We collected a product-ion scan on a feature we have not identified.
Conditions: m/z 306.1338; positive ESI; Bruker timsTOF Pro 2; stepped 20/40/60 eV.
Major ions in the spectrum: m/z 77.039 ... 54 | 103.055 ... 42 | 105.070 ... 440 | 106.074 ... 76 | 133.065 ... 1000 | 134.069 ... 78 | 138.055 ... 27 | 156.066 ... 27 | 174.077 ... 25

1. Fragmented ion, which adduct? [M+H]+
2. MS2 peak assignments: 133.065 C9H9O+, 105.070 C8H9+, 77.039 C6H5+
3. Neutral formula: C16H19NO5
4. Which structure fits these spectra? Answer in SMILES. O=C(NC1CCOc2ccccc21)C1=CC(O)C(O)C(O)C1
